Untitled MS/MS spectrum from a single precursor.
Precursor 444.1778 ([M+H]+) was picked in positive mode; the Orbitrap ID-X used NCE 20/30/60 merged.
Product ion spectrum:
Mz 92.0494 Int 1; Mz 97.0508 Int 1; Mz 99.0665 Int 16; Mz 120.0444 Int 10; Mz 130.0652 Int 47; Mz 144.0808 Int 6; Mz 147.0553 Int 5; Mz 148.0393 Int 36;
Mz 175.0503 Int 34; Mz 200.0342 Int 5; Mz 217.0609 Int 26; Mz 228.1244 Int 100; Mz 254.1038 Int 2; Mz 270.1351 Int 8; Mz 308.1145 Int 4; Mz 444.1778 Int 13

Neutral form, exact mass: 443.1706. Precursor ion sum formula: C23H22N7O3+. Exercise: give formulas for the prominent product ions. 228.1244 C12H14N5+; 217.0609 C11H9N2O3+; 175.0503 C9H7N2O2+; 148.0393 C8H6NO2+; 130.0652 C9H8N+. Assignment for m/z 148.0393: C8H6NO2+. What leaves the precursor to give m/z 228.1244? C11H8N2O3. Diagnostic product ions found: 130.0652 = indolylmethyl (quinolinium). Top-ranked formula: C23H21N7O3. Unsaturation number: 17. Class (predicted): Organoheterocyclic compounds > Benzodiazepines. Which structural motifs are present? amide; lactam; benzene ring; indole. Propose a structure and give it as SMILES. O=C(CC1NC(=O)c2ccccc2NC1=O)Nc1n[nH]c(CCc2c[nH]c3ccccc23)n1.
